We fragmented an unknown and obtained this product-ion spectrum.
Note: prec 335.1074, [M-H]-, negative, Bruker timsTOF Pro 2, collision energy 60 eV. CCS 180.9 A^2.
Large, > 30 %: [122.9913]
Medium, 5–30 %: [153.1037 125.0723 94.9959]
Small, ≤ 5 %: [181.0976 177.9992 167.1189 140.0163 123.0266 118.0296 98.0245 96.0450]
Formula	C16H20N2O4S
Smiles	O=C(O)C1CC(=O)N(C2CCN(C(=O)Cc3ccsc3)CC2)C1
